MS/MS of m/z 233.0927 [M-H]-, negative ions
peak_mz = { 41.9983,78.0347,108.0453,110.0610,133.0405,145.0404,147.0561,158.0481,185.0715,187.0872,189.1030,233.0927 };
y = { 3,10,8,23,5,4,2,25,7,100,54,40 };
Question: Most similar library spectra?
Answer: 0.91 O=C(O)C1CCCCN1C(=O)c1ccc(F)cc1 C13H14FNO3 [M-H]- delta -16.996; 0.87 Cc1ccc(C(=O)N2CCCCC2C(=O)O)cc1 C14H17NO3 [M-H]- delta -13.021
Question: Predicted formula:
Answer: C12H14N2O3
Question: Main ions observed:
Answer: 189.1030 C11H13N2O-, 187.0872 C11H11N2O-, 158.0481 C9H6N2O-, 110.0610 C6H8NO-, 78.0347 C5H4N-
Question: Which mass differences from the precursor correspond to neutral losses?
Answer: CO2 (carbon dioxide) to 189.1030, CH2O2 (formic acid (or H2O + CO)) to 187.0872
Question: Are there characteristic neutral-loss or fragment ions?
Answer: 41.9983 = cyanate
Question: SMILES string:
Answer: O=C(O)C1CCCCN1C(=O)c1cccnc1
Question: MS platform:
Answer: Orbitrap ID-X, MSn scans merged into one pseudo-MS2
Question: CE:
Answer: stepped or merged NCE 20/30/40/60
